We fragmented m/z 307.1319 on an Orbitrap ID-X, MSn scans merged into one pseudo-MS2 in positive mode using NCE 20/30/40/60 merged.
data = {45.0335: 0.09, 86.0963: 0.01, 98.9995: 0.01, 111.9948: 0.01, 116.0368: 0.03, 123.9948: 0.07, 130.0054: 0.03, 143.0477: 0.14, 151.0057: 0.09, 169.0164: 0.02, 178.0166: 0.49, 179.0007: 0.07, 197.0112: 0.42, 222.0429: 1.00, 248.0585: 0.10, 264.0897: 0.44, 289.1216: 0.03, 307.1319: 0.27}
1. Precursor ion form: [M+H]+
2. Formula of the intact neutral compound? C15H19ClN4O
3. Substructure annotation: amide, tertiary amine, pyridine, piperazine, imidazole, aryl chloride
4. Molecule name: 1-{6-CHLOROIMIDAZO[1,2-A]PYRIDINE-2-CARBONYL}-4-PROPYLPIPERAZINE
5. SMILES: CCCN1CCN(C(=O)c2cn3cc(Cl)ccc3n2)CC1
